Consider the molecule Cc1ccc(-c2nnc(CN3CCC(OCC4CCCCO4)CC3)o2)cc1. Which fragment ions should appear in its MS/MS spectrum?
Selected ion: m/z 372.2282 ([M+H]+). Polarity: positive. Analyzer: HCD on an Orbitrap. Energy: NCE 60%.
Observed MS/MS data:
112.113;0.16 C7H14N+
99.080;0.34 C6H11O+
98.096;0.49 C6H12N+
96.081;0.22 C6H10N+
81.070;1.00 C6H9+
79.054;0.15 C6H7+
55.054;0.16 C4H7+
43.018;0.74 C2H3O+
